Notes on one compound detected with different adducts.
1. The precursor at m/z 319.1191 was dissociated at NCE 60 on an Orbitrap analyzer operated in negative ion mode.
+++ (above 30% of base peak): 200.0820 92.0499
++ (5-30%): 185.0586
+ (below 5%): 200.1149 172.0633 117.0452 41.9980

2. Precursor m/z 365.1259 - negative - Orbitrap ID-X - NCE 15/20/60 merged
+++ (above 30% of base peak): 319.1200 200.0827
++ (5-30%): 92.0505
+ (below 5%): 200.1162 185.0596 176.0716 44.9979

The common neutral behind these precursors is 320.1264 from 319.1191 as [M-H]-, 320.1277 from 365.1259 as [M+HCOO]-.
formula	C18H16N4O2
fragments	from the [M-H]- precursor, 200.0820 C11H10N3O-; 185.0586 C10H7N3O-; 92.0499 C6H6N-
smiles	Cn1nc(-c2cccc(NC(=O)Nc3ccccc3)c2)ccc1=O
